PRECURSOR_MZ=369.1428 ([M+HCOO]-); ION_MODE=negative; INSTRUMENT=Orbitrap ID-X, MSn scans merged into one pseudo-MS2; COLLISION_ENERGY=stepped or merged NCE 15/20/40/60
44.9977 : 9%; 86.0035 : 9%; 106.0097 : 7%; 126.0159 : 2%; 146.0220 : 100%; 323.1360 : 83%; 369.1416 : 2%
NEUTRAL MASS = 324.1449
FORMULA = C17H19F3N2O
FRAGMENTS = 146.0220 C6H3F3N-; 106.0097 C6HFN-
GROUPS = urea; benzene ring; aryl fluoride
SMILES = O=C(Nc1ccc(F)c(F)c1F)NC12CC3CC(CC(C3)C1)C2
